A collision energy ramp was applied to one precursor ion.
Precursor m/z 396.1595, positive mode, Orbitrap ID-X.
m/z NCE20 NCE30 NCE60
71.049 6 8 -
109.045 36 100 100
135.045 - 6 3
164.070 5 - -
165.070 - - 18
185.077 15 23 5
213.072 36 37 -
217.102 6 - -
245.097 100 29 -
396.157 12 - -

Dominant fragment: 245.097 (C15H14FO2+) at low energy, 109.045 (C7H6F+) at high energy.
Which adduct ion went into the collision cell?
[M+H]+
For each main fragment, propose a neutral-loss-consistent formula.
245.097 C15H14FO2+; 213.072 C14H10FO+; 185.077 C13H10F+; 165.070 C13H9+; 109.045 C7H6F+
Formula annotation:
C23H22FNO4
Top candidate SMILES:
c1(OC)cccc(CNCc2ccc(C(=O)O)cc2)c1OCc1ccccc1F
